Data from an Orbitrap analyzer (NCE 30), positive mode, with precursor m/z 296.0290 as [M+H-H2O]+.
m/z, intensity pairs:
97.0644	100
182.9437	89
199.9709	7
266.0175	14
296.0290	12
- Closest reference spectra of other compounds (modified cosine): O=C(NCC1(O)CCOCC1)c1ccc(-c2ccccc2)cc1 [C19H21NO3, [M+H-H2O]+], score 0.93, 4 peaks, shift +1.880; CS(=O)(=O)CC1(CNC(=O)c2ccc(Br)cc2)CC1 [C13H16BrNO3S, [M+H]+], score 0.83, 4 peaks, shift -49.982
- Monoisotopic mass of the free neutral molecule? 313.0314
- Deduce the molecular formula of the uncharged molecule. C13H16BrNO3
- Annotate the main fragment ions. 266.0175 C12H13BrNO+; 182.9437 C7H4BrO+; 97.0644 C6H9O+
- Translate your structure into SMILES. O=C(NCC1(O)CCOCC1)c1cccc(Br)c1
